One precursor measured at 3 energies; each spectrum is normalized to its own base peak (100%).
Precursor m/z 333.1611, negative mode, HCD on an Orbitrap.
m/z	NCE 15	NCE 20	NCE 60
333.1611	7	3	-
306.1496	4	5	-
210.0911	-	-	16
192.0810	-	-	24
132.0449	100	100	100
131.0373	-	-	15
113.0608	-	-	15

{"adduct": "[M-H]-", "fragments": "210.0911 C14H12NO-, 192.0810 C14H10N-, 132.0449 C8H6NO-, 131.0373 C8H5NO-", "formula": "C21H22N2O2", "smiles": "N#CCc1ccc(OCc2cccc(NC(=O)C3CCCC3)c2)cc1"}
